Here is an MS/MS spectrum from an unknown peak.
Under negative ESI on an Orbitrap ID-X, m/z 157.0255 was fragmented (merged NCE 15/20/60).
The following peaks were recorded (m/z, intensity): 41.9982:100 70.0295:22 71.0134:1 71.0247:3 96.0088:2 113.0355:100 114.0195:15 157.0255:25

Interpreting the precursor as [M-H]- gives M = 157.0255 + 1.0073, i.e. 158.0328 Da.
5 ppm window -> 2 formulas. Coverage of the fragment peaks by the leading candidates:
C5H6N2O4 +0.1 ppm, 100%
C3H8F2N2OS +1.5 ppm, 58%
m/z 113.0355 is explained by C5H6N2O4 as C4H5N2O2-; no subformula of C3H8F2N2OS matches it.
C5H6N2O4 explains the most fragment signal, so it is taken as the formula (+0.1 ppm, 4 rings plus double bonds).
Here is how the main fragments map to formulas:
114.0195 C4H4NO3-, loss of isocyanic acid (CHNO)
113.0355 C4H5N2O2-, loss of carbon dioxide (CO2)
70.0295 C3H4NO-, loss of C2HNO3
41.9982 CNO-, loss of C4H5NO3; cyanate
Matched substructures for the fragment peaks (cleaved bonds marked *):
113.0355 *C1CC(=O)NC(=O)N1
Chemical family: Amino acids, peptides, and analogues
From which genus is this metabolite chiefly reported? Homo
Final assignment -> L-Dihydroorotic acid, C5H6N2O4, OC(=O)C1CC(=O)NC(=O)N1
